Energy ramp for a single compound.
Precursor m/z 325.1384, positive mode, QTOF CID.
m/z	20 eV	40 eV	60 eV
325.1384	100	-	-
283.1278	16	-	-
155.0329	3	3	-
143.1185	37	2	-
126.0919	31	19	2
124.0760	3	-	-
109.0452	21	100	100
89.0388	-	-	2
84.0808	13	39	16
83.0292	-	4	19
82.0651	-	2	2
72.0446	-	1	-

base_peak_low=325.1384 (C16H22FN2O2S+); base_peak_high=109.0452 (C7H6F+)
Adduct	[M+H]+
Fragments	283.1278 C14H20FN2OS+, 143.1185 C7H15N2O+, 126.0919 C7H12NO+, 109.0452 C7H6F+, 84.0808 C5H10N+
Formula	C16H21FN2O2S
Smiles	CC(=O)N1CCC(NC(=O)CSCc2cccc(F)c2)CC1
